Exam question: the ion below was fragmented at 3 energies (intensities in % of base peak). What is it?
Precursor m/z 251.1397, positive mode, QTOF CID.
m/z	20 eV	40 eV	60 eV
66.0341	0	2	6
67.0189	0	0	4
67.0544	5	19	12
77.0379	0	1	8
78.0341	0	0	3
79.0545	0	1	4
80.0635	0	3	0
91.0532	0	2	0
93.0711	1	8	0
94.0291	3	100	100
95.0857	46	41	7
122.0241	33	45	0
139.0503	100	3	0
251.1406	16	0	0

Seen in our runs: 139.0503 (C6H7N2O2+) tops the low-energy scan, 94.0291 (C5H4NO+) tops the high-energy scan.
PRECURSOR_TYPE:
[M+H]+
Best-fit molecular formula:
C13H18N2O3
Q: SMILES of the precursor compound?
O=C(NC1CCC(CO)CC1)c1ncccc1O
Structure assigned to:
3-hydroxy-N-[(1s,4s)-4-(hydroxymethyl)cyclohexyl]pyridine-2-carboxamide
